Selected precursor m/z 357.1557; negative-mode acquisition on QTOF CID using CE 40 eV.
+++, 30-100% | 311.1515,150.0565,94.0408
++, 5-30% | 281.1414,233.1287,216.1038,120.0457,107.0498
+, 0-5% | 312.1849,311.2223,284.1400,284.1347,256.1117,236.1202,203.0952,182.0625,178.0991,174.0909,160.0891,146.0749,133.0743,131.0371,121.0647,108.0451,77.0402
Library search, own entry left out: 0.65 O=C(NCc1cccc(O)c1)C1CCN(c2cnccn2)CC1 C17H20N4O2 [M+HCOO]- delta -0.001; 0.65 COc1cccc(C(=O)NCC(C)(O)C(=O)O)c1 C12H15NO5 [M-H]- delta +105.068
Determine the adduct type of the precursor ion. [M+HCOO]-
Composition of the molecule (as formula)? C17H20N4O2
Precursor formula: C18H21N4O4-
Predicted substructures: amide, alcohol, benzene ring, pyrrolidine
Give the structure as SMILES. O=C(NCC1CCCN1c1cccnn1)c1cccc(CO)c1
